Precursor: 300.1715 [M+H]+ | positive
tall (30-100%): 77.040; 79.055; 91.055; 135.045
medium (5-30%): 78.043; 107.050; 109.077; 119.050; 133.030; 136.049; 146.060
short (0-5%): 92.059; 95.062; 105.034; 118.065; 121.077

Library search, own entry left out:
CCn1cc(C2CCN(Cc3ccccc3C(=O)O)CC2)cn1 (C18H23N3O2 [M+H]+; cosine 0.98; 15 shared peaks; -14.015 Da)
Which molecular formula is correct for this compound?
C17H21N3O2
Fragment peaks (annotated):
135.045 C8H7O2+, 107.050 C7H7O+, 91.055 C7H7+, 79.055 C6H7+, 77.040 C6H5+
Any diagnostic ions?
105.034 = benzoyl; 91.055 = benzyl/tropylium; 77.040 = phenyl
Give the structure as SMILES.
c1(C2CCN(Cc3ccccc3C(=O)O)CC2)ccnn1C
Instrument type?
Bruker timsTOF Pro 2
Collision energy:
60 eV
CCS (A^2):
173.1
